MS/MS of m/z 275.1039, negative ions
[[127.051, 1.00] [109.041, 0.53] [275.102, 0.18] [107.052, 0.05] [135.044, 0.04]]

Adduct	[M-H]-
Formula	C14H16N2O4
Smiles	O=C1CCC(C(=O)NCCc2ccc3c(c2)OCO3)N1
Instrument	Bruker timsTOF Pro 2
Collision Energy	20/40/60 eV combined
Ccs	168.7
